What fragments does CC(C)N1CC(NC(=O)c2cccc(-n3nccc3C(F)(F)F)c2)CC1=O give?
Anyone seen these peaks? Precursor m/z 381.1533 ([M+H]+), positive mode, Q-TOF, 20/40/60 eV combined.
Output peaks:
strong (>30%): 84.0447 126.0919 381.1538
medium (5-30%): 211.0487 239.0435
weak (<5%): 191.0423 256.0705
Collision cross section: 191.6
